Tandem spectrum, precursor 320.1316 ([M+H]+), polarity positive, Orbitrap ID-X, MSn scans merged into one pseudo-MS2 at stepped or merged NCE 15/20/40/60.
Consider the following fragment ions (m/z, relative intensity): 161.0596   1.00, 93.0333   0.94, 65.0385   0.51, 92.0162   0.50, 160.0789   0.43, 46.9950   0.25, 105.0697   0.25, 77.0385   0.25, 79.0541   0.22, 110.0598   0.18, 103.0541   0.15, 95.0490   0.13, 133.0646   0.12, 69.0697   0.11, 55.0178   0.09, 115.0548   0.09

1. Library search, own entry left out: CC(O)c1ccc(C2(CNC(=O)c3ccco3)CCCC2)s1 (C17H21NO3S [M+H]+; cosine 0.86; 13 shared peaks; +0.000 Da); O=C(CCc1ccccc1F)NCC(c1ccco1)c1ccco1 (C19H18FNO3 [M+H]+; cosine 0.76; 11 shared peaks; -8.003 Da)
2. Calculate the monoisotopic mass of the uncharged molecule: 319.1242
3. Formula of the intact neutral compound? C17H21NO3S
4. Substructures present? amide, thioether, furan
5. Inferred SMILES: c1coc(C(CNC(=O)CSC2CCCC2)c2ccco2)c1
